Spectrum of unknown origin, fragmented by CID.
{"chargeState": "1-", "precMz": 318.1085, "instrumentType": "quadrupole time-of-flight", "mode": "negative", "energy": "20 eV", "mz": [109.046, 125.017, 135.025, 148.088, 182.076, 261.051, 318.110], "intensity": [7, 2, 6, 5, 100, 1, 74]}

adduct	[M-H]-
neutral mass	319.1155
precursor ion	C16H17FN3OS-
fragments	182.076 C8H12N3S-, 135.025 C8H4FO-, 109.046 C7H6F-
formula	C16H18FN3OS
rdbe	9
groups	amide, tertiary amine, benzene ring, thiazole, aryl fluoride
smiles	CCN1CCc2nc(NC(=O)Cc3cccc(F)c3)sc2C1
